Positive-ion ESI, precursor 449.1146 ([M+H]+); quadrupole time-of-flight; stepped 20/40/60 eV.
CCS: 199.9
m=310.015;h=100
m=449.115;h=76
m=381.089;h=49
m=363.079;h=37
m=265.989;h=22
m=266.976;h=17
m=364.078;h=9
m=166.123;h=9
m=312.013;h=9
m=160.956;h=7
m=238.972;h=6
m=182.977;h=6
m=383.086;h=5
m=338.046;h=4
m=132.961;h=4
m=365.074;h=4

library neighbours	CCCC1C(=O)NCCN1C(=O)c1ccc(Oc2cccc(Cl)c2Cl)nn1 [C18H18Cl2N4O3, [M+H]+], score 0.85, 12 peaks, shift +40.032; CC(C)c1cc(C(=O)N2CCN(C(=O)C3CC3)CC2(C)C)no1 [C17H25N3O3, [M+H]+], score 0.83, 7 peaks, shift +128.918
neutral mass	448.1069
formula	C21H22Cl2N4O3
precursor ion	C21H23Cl2N4O3+
name	3-(4-cyclopropanecarbonyl-2,2-dimethylpiperazine-1-carbonyl)-6-(2,3-dichlorophenoxy)pyridazine
smiles	CC1(C)CN(C(=O)C2CC2)CCN1C(=O)c1ccc(Oc2cccc(Cl)c2Cl)nn1
